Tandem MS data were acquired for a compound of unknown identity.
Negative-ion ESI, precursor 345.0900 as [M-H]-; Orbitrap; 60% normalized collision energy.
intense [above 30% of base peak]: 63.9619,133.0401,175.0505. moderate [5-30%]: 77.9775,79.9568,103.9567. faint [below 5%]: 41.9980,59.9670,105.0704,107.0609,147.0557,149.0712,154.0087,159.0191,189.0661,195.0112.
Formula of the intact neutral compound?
C17H18N2O4S
Resolved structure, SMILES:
CC(=O)Nc1cccc(NC(=O)CS(=O)(=O)Cc2ccccc2)c1
